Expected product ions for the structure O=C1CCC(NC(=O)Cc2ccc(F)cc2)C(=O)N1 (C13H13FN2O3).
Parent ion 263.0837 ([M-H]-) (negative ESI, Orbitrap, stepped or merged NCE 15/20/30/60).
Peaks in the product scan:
m/e | 41.9983 | 67.0301 | 82.0298 | 109.0406 | 127.0508 | 135.0248 | 263.0837
Height | 11 | 3 | 4 | 7 | 100 | 18 | 20
annotation | CNO- | C3H3N2- | C4H4NO- | C5H5N2O- | C5H7N2O2- | C8H4FO- | C13H12FN2O3-
